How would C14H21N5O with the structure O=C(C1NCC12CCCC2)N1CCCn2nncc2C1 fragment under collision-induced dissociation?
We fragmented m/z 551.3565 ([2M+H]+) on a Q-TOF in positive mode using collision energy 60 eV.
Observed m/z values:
276.184: 15%
247.155: 100%
139.097: 17%
110.098: 33%
109.066: 34%
95.085: 21%
93.070: 20%
Ion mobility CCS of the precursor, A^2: 227.2
